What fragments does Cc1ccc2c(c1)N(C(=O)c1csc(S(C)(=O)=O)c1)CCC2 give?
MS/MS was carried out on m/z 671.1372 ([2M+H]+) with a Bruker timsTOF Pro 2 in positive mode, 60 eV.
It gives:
188.9684,100
336.0728,90
146.0608,18
174.0924,11
148.1135,6
146.0974,5
147.1049,5
156.0813,2
